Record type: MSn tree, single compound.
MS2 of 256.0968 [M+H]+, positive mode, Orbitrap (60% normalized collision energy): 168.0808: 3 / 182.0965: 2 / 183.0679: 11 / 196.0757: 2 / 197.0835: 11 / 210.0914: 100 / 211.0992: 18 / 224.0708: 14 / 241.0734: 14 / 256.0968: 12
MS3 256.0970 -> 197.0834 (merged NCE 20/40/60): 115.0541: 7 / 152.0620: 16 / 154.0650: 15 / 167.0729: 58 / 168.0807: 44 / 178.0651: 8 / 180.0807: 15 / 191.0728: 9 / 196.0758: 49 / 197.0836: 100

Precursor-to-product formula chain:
C15H14NO3+ -(C2H3O2)-> C13H11NO+
{"formula": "C15H13NO3", "class": "Benzopyrans / 1-benzopyrans", "smiles": "C(=O)(O)C(C)c1ccc2c(c1)Cc1cccnc1O2", "name": "pranoprofen"}
